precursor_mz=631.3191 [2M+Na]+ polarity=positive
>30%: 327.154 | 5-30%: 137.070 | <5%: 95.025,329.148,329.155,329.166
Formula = C14H20N6O2
Smiles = COC1CC(c2ncn[nH]2)N(C(=O)c2cn(C(C)C)cn2)C1
Instrument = Bruker timsTOF Pro 2
Collision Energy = 60 eV
Ccs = 257.2
